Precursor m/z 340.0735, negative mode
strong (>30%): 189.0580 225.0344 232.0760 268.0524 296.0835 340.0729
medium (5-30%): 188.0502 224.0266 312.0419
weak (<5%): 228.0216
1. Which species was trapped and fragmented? [M-H]-
2. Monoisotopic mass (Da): 341.0819
3. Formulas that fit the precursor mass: C15H14F3N3OS (-0.6 ppm), C11H17ClF5NO3 (-2.7 ppm), C19H16ClNO3 (-3.2 ppm), C12H21ClNO6P (+3.7 ppm), C14H13F2N3O5 (-4.5 ppm); 45 CHNOPSFCl formulas within 5 ppm
4. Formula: C19H16ClNO3
5. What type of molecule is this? Organoheterocyclic compounds > Indoles and derivatives > Indolecarboxylic acids and derivatives
6. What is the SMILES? O=C(O)c1c[nH]c2cc(Cl)c(-c3ccc(C4(O)CCC4)cc3)cc12
7. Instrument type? Orbitrap ID-X, MSn scans merged into one pseudo-MS2
8. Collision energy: NCE 20/40/45/60 merged
